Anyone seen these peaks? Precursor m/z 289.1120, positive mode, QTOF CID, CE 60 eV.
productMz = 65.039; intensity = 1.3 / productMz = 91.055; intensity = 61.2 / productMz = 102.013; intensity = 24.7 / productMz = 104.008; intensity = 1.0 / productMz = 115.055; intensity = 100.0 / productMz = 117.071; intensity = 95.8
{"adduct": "[M+H]+", "formula": "C14H16N4OS", "smiles": "CN(CC(=O)Nc1nncs1)C1CCc2ccccc21"}
